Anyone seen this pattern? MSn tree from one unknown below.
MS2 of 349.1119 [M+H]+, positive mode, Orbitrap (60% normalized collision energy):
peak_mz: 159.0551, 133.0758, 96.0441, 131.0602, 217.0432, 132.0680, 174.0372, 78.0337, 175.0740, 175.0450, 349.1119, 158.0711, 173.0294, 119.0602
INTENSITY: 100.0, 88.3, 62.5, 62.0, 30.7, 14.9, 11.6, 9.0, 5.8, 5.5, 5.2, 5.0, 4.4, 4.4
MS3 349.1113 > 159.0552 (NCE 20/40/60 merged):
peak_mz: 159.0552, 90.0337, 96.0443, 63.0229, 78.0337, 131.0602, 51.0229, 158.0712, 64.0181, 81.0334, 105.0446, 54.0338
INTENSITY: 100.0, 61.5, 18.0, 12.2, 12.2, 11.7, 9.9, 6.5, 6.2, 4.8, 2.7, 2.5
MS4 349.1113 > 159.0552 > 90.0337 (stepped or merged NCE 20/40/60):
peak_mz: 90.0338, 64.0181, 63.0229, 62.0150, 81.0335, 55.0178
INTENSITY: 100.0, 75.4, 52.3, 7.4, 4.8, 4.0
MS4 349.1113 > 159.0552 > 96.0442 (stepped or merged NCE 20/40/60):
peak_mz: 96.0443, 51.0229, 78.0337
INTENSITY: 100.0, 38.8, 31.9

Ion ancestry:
C19H17N4OS+ -(C10H10N2S)-> C9H7N2O+ -(C3H3NO)-> C6H4N+
1. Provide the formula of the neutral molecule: C19H16N4OS
2. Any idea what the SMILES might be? Cc1nc2ccccn2c1C(=O)NCc1cncc(-c2cccs2)c1
